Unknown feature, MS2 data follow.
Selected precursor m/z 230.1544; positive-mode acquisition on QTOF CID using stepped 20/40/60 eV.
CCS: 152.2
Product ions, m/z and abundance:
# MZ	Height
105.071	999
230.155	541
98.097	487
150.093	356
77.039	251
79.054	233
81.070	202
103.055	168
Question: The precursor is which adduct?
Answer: [M+H-CH3OH]+
Question: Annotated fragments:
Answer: 150.093 C9H12NO+, 105.071 C8H9+, 98.097 C6H12N+
Question: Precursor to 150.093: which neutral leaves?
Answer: C6H8
Question: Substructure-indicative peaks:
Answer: 77.039 = phenyl
Question: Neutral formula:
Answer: C16H23NO2
Question: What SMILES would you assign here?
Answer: COC1CCCCC1NC(=O)C(C)c1ccccc1
Question: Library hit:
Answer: N-(2-methoxycyclohexyl)-2-phenylpropanamide
